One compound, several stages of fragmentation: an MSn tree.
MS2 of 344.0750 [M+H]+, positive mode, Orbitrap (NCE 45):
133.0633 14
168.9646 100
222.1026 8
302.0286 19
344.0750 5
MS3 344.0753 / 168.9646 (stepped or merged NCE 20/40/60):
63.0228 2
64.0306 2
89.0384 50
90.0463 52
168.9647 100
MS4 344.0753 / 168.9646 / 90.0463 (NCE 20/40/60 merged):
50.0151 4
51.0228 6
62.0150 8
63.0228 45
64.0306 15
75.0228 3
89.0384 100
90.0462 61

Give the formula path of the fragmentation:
C17H19BrN3+, minus C10H13N3 gives C7H6Br+, minus Br gives C7H6+
Identify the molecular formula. C17H18BrN3. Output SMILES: CCCn1c(CNc2ccc(Br)cc2)nc2ccccc21.
